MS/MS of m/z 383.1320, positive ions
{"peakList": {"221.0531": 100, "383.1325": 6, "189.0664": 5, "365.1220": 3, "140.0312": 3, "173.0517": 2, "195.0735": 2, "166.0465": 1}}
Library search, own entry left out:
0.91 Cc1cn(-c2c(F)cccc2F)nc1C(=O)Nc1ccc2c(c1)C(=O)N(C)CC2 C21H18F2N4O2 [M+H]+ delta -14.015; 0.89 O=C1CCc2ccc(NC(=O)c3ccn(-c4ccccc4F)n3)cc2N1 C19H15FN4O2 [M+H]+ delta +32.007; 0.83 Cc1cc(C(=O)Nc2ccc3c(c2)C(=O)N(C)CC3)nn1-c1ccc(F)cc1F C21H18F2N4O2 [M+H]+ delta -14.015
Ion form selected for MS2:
[M+H]+
Possible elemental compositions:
C20H16F2N4O2 (+1.5 ppm), C10H17F3N10OS (-3.2 ppm), C12H24Cl2N8S (+6.7 ppm), C11H24F2N2O8S (+6.8 ppm), C9H22ClF3N8OS (-8.0 ppm); 140 CHNOPSFCl formulas within 10 ppm
What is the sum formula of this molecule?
C20H16F2N4O2
Structure, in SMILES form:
Cc1cn(-c2c(F)cccc2F)nc1C(=O)Nc1ccc2c(c1)CCC(=O)N2
Compound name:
1-(2,6-difluorophenyl)-4-methyl-N-(2-oxo-1,2,3,4-tetrahydroquinolin-6-yl)-1H-pyrazole-3-carboxamide
Instrument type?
Bruker timsTOF Pro 2
Energy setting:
40 eV
Collision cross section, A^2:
198.1
